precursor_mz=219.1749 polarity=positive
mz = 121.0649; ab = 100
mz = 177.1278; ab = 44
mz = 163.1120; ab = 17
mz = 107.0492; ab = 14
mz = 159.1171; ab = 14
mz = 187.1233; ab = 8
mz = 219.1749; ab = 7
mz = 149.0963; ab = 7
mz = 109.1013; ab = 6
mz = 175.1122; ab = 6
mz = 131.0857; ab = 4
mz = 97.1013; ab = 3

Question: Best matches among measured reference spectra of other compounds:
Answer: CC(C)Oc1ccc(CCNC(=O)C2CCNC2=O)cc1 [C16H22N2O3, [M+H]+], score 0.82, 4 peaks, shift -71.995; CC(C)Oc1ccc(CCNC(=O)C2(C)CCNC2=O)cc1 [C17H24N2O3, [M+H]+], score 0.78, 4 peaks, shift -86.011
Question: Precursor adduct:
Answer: [M+H]+
Question: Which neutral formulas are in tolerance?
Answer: C15H22O (+2.6 ppm), C12H23FO2 (-2.7 ppm)
Question: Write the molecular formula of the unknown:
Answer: C15H22O
Question: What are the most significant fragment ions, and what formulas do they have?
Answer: 177.1278 C12H17O+; 163.1120 C11H15O+; 121.0649 C8H9O+
Question: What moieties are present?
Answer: ketone
Question: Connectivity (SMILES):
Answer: CC1CCCC2=CC(=O)C3C(C3(C)C)C21C
Question: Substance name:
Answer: Aristolone
Question: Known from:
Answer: Laurencia similis, Cyperus rotundus, Axinyssa isabela, among others
Question: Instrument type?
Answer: Orbitrap ID-X
Question: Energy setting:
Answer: NCE 30
